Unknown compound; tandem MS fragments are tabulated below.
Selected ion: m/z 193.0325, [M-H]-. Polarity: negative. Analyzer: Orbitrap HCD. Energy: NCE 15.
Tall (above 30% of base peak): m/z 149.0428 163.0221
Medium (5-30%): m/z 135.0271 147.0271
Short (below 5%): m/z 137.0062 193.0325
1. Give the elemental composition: C10H10O2S
2. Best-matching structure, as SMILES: O=C(O)C1CCSc2ccccc21
3. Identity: Thiochroman-4-carboxylic Acid
